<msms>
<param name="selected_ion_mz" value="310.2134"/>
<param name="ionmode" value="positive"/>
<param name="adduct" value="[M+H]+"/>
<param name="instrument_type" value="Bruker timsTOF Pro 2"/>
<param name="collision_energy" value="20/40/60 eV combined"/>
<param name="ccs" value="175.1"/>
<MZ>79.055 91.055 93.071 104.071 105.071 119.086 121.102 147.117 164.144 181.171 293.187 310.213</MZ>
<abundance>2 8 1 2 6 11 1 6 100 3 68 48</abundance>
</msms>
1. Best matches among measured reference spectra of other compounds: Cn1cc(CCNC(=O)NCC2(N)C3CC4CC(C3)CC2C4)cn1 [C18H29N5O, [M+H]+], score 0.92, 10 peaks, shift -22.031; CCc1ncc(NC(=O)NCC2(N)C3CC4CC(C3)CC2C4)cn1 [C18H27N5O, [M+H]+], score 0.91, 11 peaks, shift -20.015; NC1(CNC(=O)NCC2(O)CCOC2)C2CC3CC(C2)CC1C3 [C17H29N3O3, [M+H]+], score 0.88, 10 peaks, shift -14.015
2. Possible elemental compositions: C13H28FN3O4 (-0.8 ppm), C16H27N3O3 (+2.9 ppm), C11H28ClN7O (+5.6 ppm), C16H30ClF2N (+8.5 ppm); 14 CHNOPSFCl formulas within 10 ppm
3. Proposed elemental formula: C16H27N3O3
4. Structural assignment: NC1(CNC(=O)NC2COCC2O)C2CC3CC(C2)CC1C3
